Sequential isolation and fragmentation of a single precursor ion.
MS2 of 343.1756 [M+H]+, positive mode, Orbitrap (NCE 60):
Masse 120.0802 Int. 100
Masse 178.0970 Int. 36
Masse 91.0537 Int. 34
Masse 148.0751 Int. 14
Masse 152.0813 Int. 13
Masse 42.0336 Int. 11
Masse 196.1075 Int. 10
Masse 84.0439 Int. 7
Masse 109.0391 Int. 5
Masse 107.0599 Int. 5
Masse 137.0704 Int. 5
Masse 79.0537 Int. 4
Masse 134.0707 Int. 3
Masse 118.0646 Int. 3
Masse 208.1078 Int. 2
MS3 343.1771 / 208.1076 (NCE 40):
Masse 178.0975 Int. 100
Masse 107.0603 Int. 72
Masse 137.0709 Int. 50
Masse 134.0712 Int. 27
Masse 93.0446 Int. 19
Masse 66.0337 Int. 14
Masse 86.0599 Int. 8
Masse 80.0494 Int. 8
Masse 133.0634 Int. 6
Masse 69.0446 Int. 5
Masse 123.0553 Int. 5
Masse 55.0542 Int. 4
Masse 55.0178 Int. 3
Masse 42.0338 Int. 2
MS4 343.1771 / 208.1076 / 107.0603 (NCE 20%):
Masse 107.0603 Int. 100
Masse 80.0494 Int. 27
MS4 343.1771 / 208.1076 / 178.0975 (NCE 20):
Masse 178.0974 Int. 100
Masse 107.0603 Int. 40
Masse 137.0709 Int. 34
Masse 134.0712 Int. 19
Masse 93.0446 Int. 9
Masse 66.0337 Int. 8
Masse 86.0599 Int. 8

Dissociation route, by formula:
C18H23N4O3+, minus C8H9NO gives C10H14N3O2+, minus C4H7NO2 gives C6H7N2+
C18H23N4O3+, minus C8H9NO gives C10H14N3O2+, minus CH2O gives C9H12N3O+
FORMULA	C18H22N4O3
NAME	N-METHYL-2-[4-METHYL-2-(MORPHOLIN-4-YL)-6-OXO-1,6-DIHYDROPYRIMIDIN-1-YL]-N-PHENYLACETAMIDE
SMILES	c1(N2CCOCC2)nc(C)cc(=O)n1CC(=O)N(C)c1ccccc1
